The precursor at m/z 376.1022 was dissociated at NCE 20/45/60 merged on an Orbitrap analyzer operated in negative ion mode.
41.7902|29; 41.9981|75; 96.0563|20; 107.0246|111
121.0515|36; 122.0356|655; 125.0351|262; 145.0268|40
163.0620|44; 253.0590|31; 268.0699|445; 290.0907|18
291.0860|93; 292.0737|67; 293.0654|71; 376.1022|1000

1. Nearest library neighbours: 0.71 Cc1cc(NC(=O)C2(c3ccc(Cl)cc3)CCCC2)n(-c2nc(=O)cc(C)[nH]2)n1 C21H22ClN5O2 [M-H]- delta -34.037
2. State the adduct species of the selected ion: [M-H]-
3. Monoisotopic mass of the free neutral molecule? 377.1100
4. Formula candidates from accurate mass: C13H28ClNO5S2 (-0.7 ppm), C17H14F3N5O2 (-1.3 ppm), C18H18F2N3O2P (-2.6 ppm), C17H26Cl2NO2P (+4.4 ppm), C17H20ClN5OS (+4.7 ppm); 60 CHNOPSFCl formulas within 5 ppm
5. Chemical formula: C17H14F3N5O2
6. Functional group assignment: amide; benzene ring; pyrazole; pyrimidine; trifluoromethyl
7. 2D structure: Cc1cc(NC(=O)c2cccc(C(F)(F)F)c2)n(-c2nc(=O)cc(C)[nH]2)n1
